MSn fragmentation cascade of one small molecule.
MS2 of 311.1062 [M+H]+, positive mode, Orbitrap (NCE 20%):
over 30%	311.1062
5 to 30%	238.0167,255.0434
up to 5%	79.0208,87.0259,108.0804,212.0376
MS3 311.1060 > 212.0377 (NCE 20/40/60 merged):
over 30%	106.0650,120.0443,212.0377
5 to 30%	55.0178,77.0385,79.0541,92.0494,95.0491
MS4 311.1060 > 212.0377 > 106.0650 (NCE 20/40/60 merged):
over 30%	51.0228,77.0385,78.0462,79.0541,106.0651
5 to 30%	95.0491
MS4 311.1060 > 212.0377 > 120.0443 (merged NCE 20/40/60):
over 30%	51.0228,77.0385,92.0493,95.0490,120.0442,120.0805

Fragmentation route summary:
C14H19N2O4S+ -(C5H9NO)-> C9H10NO3S+ -(C2H2O3S)-> C7H8N+
C14H19N2O4S+ -(C5H9NO)-> C9H10NO3S+ -(C2H4O2S)-> C7H6NO+
formula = C14H18N2O4S
smiles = CC(C)CNC(=O)c1cccc(N2C(=O)CCS2(=O)=O)c1
